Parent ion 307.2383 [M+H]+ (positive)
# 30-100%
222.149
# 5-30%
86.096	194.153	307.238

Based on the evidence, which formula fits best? C18H30N2O2
Which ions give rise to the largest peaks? 222.149 C13H20NO2+; 194.153 C12H20NO+; 86.096 C5H12N+
Which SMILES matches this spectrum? CC12CCC(C(=O)NCCN3CCCCC3)(CC1=O)C2(C)C
Instrument: Orbitrap ID-X
Which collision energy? NCE 45
